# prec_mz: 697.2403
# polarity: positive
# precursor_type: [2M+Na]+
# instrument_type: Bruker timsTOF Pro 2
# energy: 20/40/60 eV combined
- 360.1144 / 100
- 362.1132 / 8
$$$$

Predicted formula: C19H19N3OS
